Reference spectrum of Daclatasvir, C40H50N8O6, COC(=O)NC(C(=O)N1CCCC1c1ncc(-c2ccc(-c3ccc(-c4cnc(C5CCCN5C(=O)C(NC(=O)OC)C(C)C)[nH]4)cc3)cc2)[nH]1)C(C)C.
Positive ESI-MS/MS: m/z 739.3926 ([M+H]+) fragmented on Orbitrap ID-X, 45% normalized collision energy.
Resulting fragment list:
>30%: m/z 339.161 [C22H19N4+],130.086 [C6H12NO2+],70.065 [C4H8N+]
5-30%: m/z 565.293 [C33H37N6O3+],533.266 [C32H33N6O2+],513.262 [C29H33N6O3+],408.220 [C26H26N5+],391.193 [C26H23N4+],356.188 [C22H22N5+],287.130 [C18H15N4+],98.060 [C5H8NO+],87.081 [C5H11O+]
